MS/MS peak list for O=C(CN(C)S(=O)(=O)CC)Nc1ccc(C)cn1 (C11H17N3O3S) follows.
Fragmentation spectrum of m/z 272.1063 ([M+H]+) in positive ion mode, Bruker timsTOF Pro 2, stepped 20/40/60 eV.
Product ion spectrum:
[92.050, 27.4] <C6H6N+> | [108.068, 5.7] <C6H8N2+> | [109.077, 50.3] <C6H9N2+> | [119.061, 2.5] <C7H7N2+> | [121.077, 21.6] <C7H9N2+> | [135.056, 35.5] <C7H7N2O+> | [136.043, 83.1] <C4H10NO2S+> | [149.072, 33.1] <C8H9N2O+> | [164.082, 2.0] <C8H10N3O+> | [178.098, 19.4] <C9H12N3O+> | [179.106, 43.0] | [272.106, 100.0] <C11H18N3O3S+>
